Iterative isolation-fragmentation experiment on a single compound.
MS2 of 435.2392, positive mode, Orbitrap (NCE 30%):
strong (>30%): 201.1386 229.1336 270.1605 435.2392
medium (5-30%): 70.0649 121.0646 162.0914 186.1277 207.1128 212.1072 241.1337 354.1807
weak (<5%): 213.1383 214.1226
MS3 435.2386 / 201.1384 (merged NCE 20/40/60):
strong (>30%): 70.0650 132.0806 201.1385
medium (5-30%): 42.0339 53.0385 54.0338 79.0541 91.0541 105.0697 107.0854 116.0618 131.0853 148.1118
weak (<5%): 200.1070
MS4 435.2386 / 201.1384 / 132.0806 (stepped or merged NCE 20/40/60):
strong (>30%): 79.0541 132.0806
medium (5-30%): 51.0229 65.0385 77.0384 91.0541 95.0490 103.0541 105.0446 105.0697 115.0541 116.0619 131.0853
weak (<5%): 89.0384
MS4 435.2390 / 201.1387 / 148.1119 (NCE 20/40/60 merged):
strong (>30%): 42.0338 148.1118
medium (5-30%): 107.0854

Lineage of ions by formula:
C25H31N4O3+, minus C12H14N2O3 gives C13H17N2+, minus C4H7N gives C9H10N+
C25H31N4O3+, minus C12H14N2O3 gives C13H17N2+, minus C3H3N gives C10H14N+
- Which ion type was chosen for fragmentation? [M+H]+
- Elemental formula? C25H30N4O3
- Structure, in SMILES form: COc1cccc(CNC(=O)CN2CCC3(CC2)N=C(c2ccc(C)c(C)c2)C(=O)N3)c1
